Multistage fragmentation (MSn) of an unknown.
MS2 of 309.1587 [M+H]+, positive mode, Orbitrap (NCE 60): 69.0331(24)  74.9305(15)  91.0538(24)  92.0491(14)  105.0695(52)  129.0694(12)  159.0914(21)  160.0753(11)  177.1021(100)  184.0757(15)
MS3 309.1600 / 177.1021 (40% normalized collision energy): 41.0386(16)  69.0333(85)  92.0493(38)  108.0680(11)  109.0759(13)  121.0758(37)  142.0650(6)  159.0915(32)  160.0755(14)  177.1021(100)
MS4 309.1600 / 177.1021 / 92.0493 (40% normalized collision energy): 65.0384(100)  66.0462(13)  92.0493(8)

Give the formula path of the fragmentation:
C19H21N2O2+, minus C9H8O gives C10H13N2O+, minus C4H7NO gives C6H6N+
1. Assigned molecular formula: C19H20N2O2
2. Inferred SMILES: O=C(CCc1ccccc1)Nc1cccc(N2CCCC2=O)c1
3. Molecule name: N-[3-(2-oxopyrrolidin-1-yl)phenyl]-3-phenylpropanamide
